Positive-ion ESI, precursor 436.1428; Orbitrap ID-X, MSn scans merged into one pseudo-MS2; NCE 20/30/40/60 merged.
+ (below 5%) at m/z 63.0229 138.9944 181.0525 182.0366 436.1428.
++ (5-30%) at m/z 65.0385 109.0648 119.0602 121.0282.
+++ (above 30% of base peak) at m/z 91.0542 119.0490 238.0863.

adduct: [M+H]+
candidate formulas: C19H19F2N5O5 (+0.2 ppm), C13H21N7O10 (+1.2 ppm), C24H22ClN3O3 (+1.3 ppm), C19H27F2NO4S2 (+1.3 ppm), C15H26N5O6PS (+3.2 ppm); 103 CHNOPSFCl formulas within 5 ppm
formula: C24H22ClN3O3
precursor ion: C24H23ClN3O3+
fragments: 238.0863 C15H12NO2+; 119.0490 C8H7O+; 91.0542 C7H7+
smiles: c1(C(=O)NCCNC(=O)c2ccc(NC(=O)c3ccc(C)cc3)cc2)ccccc1Cl
